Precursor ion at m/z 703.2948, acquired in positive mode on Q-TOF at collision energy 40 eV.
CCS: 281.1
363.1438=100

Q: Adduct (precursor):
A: [2M+Na]+
Q: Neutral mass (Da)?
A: 340.1535
Q: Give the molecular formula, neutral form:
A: C18H20N4O3
